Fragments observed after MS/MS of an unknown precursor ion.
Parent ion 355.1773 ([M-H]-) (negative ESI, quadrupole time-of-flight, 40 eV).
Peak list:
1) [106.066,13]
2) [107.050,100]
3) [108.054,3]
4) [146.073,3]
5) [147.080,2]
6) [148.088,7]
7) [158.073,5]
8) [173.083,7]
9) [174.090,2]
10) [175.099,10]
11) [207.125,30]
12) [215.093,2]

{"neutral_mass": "356.1848", "precursor_ion": "C19H23N4O3-", "fragments": "207.125 C10H15N4O-, 175.099 C9H11N4-, 173.083 C9H9N4-, 158.073 C9H8N3-, 148.088 C8H10N3-, 107.050 C7H7O-, 106.066 C7H8N-", "formula": "C19H24N4O3", "smiles": "COC1CC(c2nc(C3CC3)n[nH]2)N(C(=O)COc2ccc(C)cc2)C1"}
